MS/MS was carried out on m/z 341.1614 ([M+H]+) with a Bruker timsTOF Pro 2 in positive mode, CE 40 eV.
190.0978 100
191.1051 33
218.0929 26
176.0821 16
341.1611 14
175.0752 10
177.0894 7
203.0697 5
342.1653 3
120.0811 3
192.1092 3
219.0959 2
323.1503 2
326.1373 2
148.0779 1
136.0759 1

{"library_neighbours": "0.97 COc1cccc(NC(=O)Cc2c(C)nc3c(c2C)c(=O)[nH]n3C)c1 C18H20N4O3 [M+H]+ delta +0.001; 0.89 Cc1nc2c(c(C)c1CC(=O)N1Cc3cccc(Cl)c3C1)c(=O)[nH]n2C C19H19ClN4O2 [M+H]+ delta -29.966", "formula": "C18H20N4O3", "fragments": "218.0929 C11H12N3O2+, 190.0978 C10H12N3O+, 176.0821 C9H10N3O+", "rdbe": "11", "smiles": "COc1ccc(NC(=O)Cc2c(C)nc3c(c2C)c(=O)[nH]n3C)cc1"}
